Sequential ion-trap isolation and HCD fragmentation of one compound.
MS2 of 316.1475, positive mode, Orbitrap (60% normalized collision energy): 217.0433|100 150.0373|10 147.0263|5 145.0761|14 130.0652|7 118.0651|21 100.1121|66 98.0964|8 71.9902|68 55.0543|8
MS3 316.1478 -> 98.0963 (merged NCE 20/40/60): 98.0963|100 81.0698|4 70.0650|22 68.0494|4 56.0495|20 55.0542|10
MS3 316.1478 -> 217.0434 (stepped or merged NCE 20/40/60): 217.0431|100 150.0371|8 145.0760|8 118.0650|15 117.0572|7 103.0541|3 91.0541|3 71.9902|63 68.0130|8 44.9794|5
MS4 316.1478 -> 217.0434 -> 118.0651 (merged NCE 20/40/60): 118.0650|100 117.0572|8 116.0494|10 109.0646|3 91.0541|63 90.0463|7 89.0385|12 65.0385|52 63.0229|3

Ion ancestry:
C17H22N3OS+ -(C11H10N2OS)-> C6H12N+
C17H22N3OS+ -(C6H13N)-> C11H9N2OS+
adduct: [M+H]+
formula: C17H21N3OS
smiles: Cc1ccc(-c2nsc(C(=O)N3CCCC(C)C3)c2N)cc1
